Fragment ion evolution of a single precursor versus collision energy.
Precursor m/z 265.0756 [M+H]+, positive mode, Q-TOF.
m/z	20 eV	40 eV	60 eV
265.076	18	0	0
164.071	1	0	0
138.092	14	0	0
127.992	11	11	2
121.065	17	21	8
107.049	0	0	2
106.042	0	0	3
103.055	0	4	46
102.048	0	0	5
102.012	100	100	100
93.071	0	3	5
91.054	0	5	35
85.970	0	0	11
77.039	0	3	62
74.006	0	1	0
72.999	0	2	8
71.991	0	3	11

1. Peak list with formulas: 138.092 C8H12NO+, 127.992 C3H2N3OS+, 121.065 C8H9O+, 103.055 C8H7+, 102.012 C2H4N3S+, 91.054 C7H7+, 77.039 C6H5+
2. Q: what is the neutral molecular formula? C11H12N4O2S
3. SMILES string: O=C(NCCc1cccc(O)c1)Nc1cnns1
4. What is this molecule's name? 1-[2-(3-hydroxyphenyl)ethyl]-3-(1,2,3-thiadiazol-5-yl)urea
